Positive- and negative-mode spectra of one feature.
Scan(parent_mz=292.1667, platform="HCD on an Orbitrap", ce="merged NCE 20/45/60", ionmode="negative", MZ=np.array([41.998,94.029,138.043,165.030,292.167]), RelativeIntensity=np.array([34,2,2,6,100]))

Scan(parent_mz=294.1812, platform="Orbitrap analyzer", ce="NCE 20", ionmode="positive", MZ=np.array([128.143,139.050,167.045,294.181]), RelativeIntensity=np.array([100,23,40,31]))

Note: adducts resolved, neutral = 293.1740 from 292.1667 as [M-H]-, 293.1739 from 294.1812 as [M+H]+.
Which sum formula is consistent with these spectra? C15H23N3O3
Propose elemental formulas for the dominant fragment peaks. from the [M-H]- precursor, 165.030 C7H5N2O3-; 41.998 CNO-
Structure, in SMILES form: Cc1[nH]c(=O)[nH]c(=O)c1CC(=O)N1CC(C)CCCC1C
